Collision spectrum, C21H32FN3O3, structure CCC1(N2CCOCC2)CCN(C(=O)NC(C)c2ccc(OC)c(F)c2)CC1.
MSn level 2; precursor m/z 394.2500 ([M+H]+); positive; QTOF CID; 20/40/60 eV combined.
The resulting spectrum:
{"ms2": {"88.0757": [0.08, "C4H10NO+"], "96.0812": [0.07, "C6H10N+"], "103.0549": 0.06, "112.1124": [0.07, "C7H14N+"], "138.0480": 0.11, "138.0917": [0.09, "C8H12NO+"], "153.0716": [1.00, "C9H10FO+"], "155.1183": [0.22, "C8H15N2O+"], "181.1338": [0.08, "C10H17N2O+"], "242.1870": [0.02, "C12H24N3O2+"], "307.1822": [0.50, "C17H24FN2O2+"], "394.2504": [0.15, "C21H33FN3O3+"]}}
CCS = 186.4
